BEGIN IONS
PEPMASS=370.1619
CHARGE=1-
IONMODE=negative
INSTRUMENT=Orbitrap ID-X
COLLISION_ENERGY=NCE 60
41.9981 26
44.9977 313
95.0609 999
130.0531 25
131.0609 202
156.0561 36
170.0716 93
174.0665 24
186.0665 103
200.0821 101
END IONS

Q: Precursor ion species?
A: [M+HCOO]-
Q: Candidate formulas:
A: C13H25F2N3O2S (+0.4 ppm), C15H29ClFNOS (-1.7 ppm), C9H24N7O4P (+2.9 ppm), C16H24FN3OS (+4.0 ppm), C16H19N7O (-4.3 ppm); 14 CHNOPSFCl formulas within 5 ppm
Q: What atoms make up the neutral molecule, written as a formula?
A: C16H19N7O
Q: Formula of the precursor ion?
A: C17H20N7O3-
Q: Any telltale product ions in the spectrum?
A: 41.9981 = cyanate
Q: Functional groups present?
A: amide, benzene ring, pyrazole
Q: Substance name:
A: EiM08-40251
Q: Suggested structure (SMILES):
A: Cc1cc(C)n(CCNC(=O)c2ccc(C)c(-n3cnnn3)c2)n1
